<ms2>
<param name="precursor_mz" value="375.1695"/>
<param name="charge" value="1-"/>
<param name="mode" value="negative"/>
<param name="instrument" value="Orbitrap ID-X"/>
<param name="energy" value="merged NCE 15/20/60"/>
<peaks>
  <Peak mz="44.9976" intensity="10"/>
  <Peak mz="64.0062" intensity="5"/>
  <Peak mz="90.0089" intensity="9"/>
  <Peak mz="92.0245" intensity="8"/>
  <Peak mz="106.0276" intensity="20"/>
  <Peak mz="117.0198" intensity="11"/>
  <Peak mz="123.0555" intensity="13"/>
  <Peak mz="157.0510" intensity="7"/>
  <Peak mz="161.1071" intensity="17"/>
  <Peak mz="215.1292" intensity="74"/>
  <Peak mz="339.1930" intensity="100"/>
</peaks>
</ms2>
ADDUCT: [M+Cl]-
FORMULA: C18H24N6O
NEUTRAL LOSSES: ClH (hydrogen chloride) to 339.1930
SMILES: CCCC(CCC)C(=O)Nc1c(C#N)cnn1-c1nc(C)cc(C)n1
